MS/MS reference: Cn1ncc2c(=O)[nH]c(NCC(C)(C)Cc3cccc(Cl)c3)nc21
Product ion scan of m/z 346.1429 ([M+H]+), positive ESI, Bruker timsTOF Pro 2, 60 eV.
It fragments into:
{"msms": [[89.0394, 16], [94.0409, 24], [96.0565, 24], [103.0549, 25], [107.0247, 16], [121.0516, 29], [122.0593, 47], [123.0666, 50], [124.0512, 98], [125.0159, 100], [136.0620, 14], [148.0624, 21], [149.0464, 81], [164.0574, 35], [165.0648, 38], [166.0728, 36]]}
Ion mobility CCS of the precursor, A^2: 180.3
